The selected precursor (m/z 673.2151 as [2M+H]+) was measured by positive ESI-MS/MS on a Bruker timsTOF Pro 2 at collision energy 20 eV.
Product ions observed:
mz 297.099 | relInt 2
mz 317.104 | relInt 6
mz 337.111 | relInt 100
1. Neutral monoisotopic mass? 336.1034
2. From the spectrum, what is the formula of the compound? C15H14F2N4O3
3. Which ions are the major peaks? 337.111 C15H15F2N4O3+; 317.104 C15H14FN4O3+
4. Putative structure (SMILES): O=C1CN(C(=O)c2c[nH]nc2-c2cccc(OC(F)F)c2)CCN1
